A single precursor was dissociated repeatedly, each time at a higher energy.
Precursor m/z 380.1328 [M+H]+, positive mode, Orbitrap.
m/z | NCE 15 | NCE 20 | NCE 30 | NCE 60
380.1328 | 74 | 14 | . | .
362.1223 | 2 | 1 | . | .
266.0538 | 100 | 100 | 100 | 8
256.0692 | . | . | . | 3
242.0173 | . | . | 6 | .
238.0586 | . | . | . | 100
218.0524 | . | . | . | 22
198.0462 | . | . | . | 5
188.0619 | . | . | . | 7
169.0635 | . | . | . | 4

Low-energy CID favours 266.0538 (C12H7F3N3O+), whereas high-energy CID favours 238.0586 (C11H7F3N3+).
FRAGMENTS: 266.0538 C12H7F3N3O+; 238.0586 C11H7F3N3+; 218.0524 C11H6F2N3+
FORMULA: C17H16F3N5O2
SMILES: O=C1CC(CNC(=O)c2cccc(Nc3nccc(C(F)(F)F)n3)c2)CN1
